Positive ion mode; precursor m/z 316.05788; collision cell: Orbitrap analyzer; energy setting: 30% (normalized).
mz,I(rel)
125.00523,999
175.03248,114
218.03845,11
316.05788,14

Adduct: [M+H]+
Formula: C15H13N3OS2
Fragments: 175.03248 C9H7N2S+, 125.00523 C6H5OS+
Groups: amide; thiophene
Smiles: Cc1ccc(C(=O)NCc2nccnc2-c2ccsc2)s1
